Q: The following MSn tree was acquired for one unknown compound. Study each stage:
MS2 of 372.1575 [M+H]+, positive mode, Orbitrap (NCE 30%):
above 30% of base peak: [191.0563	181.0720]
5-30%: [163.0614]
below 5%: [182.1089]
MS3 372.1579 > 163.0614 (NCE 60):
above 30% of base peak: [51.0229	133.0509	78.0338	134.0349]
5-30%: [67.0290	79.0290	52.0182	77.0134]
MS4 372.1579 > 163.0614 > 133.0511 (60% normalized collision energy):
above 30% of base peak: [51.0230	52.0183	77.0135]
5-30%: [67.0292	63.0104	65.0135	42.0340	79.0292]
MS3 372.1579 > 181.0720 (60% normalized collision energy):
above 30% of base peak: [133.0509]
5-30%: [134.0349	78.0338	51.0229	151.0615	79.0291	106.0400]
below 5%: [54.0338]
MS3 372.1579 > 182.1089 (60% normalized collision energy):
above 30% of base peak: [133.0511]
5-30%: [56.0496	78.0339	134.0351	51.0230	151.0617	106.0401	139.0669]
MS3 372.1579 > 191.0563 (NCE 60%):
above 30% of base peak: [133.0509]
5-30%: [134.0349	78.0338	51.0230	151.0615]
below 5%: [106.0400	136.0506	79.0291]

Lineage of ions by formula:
C17H19FN7O2+ -(C10H12FN3O)-> C7H7N4O+ -(CH2O)-> C6H5N4+
C17H19FN7O2+ -(C8H6N4O2)-> C9H13FN3+
C17H19FN7O2+ -(C9H12FN3)-> C8H7N4O2+
FORMULA	C17H18FN7O2
SMILES	n1cc(F)cc(N2CCN(C(=O)Cn3cnc4c(cnn4C)c3=O)CC2)c1
